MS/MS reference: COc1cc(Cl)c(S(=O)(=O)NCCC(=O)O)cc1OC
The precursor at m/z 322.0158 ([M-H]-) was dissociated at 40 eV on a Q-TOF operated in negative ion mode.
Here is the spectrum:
77.966 185 NO2S-
136.003 53
155.986 999
171.009 997
183.971 505
198.993 44 C7H5NO4S-
234.972 604
249.995 662 C8H9ClNO4S-
CCS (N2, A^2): 165.5
